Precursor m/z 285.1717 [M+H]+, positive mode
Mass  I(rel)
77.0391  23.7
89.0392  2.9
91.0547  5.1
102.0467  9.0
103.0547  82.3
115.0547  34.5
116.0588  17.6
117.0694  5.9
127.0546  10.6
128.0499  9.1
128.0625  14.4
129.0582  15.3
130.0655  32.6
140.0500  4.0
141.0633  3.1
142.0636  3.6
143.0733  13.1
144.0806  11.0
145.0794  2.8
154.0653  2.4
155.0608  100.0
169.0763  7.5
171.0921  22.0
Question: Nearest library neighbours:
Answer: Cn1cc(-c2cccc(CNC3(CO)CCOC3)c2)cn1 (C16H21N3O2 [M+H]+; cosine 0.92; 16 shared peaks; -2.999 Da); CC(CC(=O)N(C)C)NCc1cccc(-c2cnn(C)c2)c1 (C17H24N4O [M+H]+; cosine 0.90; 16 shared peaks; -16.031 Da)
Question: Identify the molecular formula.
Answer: C16H20N4O
Question: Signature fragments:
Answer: 77.0391 = phenyl
Question: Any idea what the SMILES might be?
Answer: Cn1cc(-c2cccc(CN3CCC(C(N)=O)C3)c2)cn1
Question: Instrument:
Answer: Bruker timsTOF Pro 2
Question: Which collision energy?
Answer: 60 eV
Question: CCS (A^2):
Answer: 175.1
